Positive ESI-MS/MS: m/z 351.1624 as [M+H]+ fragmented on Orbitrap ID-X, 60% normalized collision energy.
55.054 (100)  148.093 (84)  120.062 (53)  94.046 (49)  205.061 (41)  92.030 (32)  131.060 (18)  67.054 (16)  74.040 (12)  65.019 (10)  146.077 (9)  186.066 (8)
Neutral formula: C17H20F2N4O2. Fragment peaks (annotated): 148.093 C7H12F2N+; 131.060 C8H7N2+; 120.062 C5H8F2N+; 94.046 C3H6F2N+; 92.030 C3H4F2N+; 74.040 C3H5FN+; 67.054 C5H7+; 55.054 C4H7+. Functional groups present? amide; tertiary amine; pyridine; piperidine. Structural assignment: Cc1cc(-c2nc(C(=O)NC3CCN(CC(F)F)CC3)co2)ccn1.
